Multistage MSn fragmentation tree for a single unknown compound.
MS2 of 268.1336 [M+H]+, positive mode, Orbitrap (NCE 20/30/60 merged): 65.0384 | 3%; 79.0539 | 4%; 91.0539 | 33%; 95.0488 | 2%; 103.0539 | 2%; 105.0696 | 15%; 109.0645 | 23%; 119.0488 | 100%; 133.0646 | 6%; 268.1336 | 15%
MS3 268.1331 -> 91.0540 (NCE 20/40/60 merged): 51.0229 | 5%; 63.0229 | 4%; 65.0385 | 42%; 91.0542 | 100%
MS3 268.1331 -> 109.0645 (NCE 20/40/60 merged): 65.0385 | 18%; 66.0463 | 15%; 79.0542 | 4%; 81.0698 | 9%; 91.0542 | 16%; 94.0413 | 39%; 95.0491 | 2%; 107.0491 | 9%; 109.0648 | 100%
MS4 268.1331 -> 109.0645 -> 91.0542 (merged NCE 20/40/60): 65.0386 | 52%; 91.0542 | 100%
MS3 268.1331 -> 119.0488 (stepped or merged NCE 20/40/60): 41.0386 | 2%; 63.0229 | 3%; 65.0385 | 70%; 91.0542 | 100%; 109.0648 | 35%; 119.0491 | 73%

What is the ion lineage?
C17H18NO2+ -(C10H11NO2)-> C7H7+
C17H18NO2+ -(C10H9NO)-> C7H9O+ -(H2O)-> C7H7+
C17H18NO2+ -(C9H11NO)-> C8H7O+
FORMULA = C17H17NO2
SMILES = Cc1cccc(C(=O)NC2COc3ccccc3C2)c1
